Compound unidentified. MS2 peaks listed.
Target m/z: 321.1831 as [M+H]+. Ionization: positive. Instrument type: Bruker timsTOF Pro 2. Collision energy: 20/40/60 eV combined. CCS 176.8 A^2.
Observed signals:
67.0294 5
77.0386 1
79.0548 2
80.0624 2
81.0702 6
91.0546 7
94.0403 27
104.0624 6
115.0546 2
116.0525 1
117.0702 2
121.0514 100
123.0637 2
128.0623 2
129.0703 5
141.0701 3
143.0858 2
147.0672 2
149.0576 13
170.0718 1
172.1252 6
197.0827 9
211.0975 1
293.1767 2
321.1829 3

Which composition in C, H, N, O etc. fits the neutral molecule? C18H20N6. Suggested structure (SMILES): n1nnc2c(N3CC4(CCCCC4)C3c3ccccc3)nccn12. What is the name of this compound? 1-phenyl-2-{[1,2,3,4]tetrazolo[1,5-a]pyrazin-8-yl}-2-azaspiro[3.5]nonane.
